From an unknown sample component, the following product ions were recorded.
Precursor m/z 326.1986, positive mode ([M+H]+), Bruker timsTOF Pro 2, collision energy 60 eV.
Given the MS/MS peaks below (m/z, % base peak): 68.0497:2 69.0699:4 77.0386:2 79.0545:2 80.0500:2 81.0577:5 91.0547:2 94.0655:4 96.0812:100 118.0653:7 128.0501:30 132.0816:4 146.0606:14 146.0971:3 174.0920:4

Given [M+H]+, one obtains M = 326.1986 - 1.0073 = 325.1913 Da.
19 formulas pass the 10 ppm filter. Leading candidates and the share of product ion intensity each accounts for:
C15H24FN5O2 -0.2 ppm, 84%
C16H28N3O2P -1.8 ppm, 84%
C18H23N5O +3.3 ppm, 100%
C18H31NS2 +4.7 ppm, 74%
C15H27N5OS -7.1 ppm, 84%
Since C18H23N5O explains more fragment intensity than any rival, it was chosen (+3.3 ppm, RDBE 10).
Proposed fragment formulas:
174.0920 C11H12NO+, loss of C7H12N4
146.0606 C9H8NO+, loss of C9H16N4
132.0816 C9H10N+, loss of C9H14N4O
128.0501 C9H6N+, loss of C9H18N4O
118.0653 C8H8N+, loss of C10H16N4O
96.0812 C6H10N+, loss of C12H14N4O
94.0655 C6H8N+, loss of C12H16N4O
81.0577 C5H7N+, loss of C13H17N4O
69.0699 C5H9+, loss of C13H15N5O
Putative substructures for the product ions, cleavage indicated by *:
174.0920 *CCC(=O)N1CCc2ccccc21
146.0606 *C(=O)N1CCc2ccccc21
118.0653 *N1CCc2ccccc21
Name: 1-(2,3-dihydro-1H-indol-1-yl)-3-{2-[(1H-1,2,4-triazol-1-yl)methyl]pyrrolidin-1-yl}propan-1-one; Formula: C18H23N5O; SMILES: O=C(CCN1CCCC1Cn1cncn1)N1CCc2ccccc21
